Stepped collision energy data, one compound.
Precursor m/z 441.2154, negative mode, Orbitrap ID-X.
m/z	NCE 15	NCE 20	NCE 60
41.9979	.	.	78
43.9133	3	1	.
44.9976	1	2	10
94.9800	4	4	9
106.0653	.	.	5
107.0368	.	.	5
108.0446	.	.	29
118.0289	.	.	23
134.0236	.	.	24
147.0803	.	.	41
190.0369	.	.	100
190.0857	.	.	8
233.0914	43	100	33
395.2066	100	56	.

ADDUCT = [M+HCOO]-
FRAGMENTS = 190.0369 C9H6N2O3-; 134.0236 C7H4NO2-; 118.0289 C7H4NO-; 108.0446 C6H6NO-; 41.9979 CNO-
FORMULA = C22H28N4O3
SMILES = CC(C)C(NC(=O)N1CCN(c2ccccc2)CC1)C(=O)Nc1ccc(O)cc1
